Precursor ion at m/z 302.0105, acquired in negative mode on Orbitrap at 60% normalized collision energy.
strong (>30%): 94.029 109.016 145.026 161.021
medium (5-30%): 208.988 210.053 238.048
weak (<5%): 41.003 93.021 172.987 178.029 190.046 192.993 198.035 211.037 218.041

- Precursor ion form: [M-H]-
- Possible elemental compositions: C12H8F3NO3S (+0.3 ppm), C9H13Cl2F2N3S (+0.8 ppm), C9H7ClFN5O4 (+2.4 ppm), C7H9ClF3N5OS (+3.1 ppm); 30 CHNOPSFCl formulas within 5 ppm
- Which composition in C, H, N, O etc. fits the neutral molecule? C12H8F3NO3S
- Precursor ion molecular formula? C12H7F3NO3S-
- What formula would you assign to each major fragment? 145.026 C7H4F3-, 94.029 C5H4NO-, 93.021 C5H3NO-
- SMILES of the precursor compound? O=S(=O)(c1cccc(C(F)(F)F)c1)c1ccc(O)cn1
- Exam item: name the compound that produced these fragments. 6-{[3-(trifluoromethyl)phenyl]sulfonyl}-3-pyridinol
